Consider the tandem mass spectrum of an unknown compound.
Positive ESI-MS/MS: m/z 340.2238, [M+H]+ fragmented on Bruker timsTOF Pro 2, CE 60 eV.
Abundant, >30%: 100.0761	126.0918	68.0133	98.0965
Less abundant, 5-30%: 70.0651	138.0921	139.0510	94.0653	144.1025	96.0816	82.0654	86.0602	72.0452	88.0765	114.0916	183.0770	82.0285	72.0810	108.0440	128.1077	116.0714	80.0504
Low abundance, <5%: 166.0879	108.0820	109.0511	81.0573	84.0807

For [M+H]+ the neutral molecule weighs 340.2238 - 1.0073 = 339.2165.
Accurate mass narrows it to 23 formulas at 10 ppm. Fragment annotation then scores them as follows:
C10H29N9O2S +0.1 ppm, 73%
C17H29N3O4 +2.1 ppm, 98%
C15H26FN7O -5.2 ppm, 89%
C22H29NO2 -9.7 ppm, 93%
In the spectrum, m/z 139.0510 is attributed to C6H7N2O2+ from C17H29N3O4, which C22H29NO2 cannot reproduce.
Preferred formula C17H29N3O4 -- +2.1 ppm, RDBE 5, strongest fragment support.
Diagnostic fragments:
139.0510 C6H7N2O2+, loss of C11H23NO2
138.0921 C8H12NO+, loss of C9H18N2O3
126.0918 C7H12NO+, loss of C10H18N2O3
100.0761 C5H10NO+, loss of C12H20N2O3; methylene-morpholinium
98.0965 C6H12N+, loss of C11H18N2O4
70.0651 C4H8N+, loss of C13H22N2O4
68.0133 C3H2NO+, loss of C14H28N2O3
Substructure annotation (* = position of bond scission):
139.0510 *CN(C)C(=O)c1cc(*)no1
138.0921 *c1cc(C(CC)CC)no1
126.0918 *CC(*)CN1CCOCC1
100.0761 *CN1CCOCC1
On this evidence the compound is N-[2-hydroxy-3-(morpholin-4-yl)propyl]-N-methyl-3-(pentan-3-yl)-1,2-oxazole-5-carboxamide (C17H29N3O4), SMILES CCC(CC)c1cc(C(=O)N(C)CC(O)CN2CCOCC2)on1.
